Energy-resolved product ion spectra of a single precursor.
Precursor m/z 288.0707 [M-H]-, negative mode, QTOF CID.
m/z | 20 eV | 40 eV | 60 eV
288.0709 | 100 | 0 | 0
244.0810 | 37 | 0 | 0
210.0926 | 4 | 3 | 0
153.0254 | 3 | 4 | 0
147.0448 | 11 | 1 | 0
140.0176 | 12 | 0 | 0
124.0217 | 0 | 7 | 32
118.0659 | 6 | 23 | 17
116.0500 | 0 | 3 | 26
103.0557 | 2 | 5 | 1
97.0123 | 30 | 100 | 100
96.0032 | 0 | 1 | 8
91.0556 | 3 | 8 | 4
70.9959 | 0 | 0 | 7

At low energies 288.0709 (C15H14NO3S-) dominates the spectrum; 97.0123 (C5H5S-) does so at high energies.
Assign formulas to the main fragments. 244.0810 C14H14NOS-, 147.0448 C9H7O2-, 140.0176 C6H6NOS-, 124.0217 C6H6NS-, 118.0659 C8H8N-, 116.0500 C8H6N-, 97.0123 C5H5S-. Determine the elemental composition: C15H15NO3S. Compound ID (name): (2R)-2-[(4-methylthiophen-3-yl)formamido]-3-phenylpropanoic acid. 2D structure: Cc1cscc1C(=O)NC(Cc1ccccc1)C(=O)O.
